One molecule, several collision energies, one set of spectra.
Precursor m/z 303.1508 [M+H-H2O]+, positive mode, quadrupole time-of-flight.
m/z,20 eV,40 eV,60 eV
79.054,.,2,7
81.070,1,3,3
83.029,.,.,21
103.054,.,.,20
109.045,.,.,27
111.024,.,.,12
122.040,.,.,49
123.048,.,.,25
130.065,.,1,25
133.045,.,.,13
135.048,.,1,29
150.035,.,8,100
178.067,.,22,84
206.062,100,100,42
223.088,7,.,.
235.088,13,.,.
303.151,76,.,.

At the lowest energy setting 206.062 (C11H9FNO2+) is the base peak; at the highest, 150.035 (C8H5FNO+) is.
{"fragments": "235.088 C12H12FN2O2+; 206.062 C11H9FNO2+; 178.067 C10H9FNO+; 150.035 C8H5FNO+; 135.048 C8H6FN+; 133.045 C9H6F+; 130.065 C9H8N+; 123.048 C7H6FN+", "formula": "C17H21FN2O3", "smiles": "C1CN(C(=O)c2cc(N3CCCC3=O)ccc2F)CCC1(C)O"}
